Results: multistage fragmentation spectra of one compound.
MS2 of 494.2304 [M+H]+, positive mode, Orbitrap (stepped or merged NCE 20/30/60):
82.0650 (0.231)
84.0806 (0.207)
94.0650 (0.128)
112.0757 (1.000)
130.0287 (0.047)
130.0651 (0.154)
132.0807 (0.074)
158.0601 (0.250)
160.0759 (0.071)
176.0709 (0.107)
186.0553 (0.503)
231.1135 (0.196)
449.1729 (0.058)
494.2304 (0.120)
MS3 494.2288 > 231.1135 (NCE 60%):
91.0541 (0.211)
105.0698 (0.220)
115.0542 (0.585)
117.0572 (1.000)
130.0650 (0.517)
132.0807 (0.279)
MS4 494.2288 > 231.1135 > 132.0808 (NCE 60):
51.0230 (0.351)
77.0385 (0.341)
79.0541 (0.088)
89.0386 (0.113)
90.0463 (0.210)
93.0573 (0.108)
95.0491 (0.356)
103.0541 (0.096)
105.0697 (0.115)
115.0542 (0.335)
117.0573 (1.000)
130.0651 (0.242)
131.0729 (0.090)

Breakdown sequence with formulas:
C28H28N7O2+ -(C15H13N5)-> C13H15N2O2+ -(C4H5NO2)-> C9H10N+
Q: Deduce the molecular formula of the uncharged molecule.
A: C28H27N7O2
Q: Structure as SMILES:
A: CN(C)CC=CC(=O)Nc1cccc(C(=O)Nc2ccc(Nc3nccc(-c4cccnc4)n3)cc2)c1
Q: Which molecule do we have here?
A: JNK-IN-7
